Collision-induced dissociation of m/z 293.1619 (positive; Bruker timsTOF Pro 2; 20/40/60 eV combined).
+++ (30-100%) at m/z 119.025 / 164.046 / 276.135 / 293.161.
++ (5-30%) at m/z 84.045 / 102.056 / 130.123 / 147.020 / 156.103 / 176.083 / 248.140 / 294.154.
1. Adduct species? [M+H]+
2. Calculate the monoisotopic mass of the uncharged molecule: 292.1535
3. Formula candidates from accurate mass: C11H21FN4O4 (-0.2 ppm), C14H20N4O3 (+3.7 ppm), C12H22F2N4S (+4.4 ppm), C9H21ClN8O (+6.6 ppm); 16 CHNOPSFCl formulas within 10 ppm
4. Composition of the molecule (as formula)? C14H20N4O3
5. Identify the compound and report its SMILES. CC1CN(C(=O)Nc2ccc(C(N)=O)nc2)C(C)CCO1
